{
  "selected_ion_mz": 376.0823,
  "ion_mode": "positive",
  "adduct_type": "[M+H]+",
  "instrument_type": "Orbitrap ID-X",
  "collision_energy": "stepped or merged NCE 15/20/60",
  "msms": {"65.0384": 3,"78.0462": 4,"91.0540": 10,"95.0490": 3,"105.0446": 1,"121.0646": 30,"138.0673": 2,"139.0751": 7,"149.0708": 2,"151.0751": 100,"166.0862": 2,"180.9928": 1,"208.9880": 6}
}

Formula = C16H16F3NO4S
Smiles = COc1ccc(CN[S+]([O-])c2ccc(OC(F)(F)F)cc2)c(OC)c1
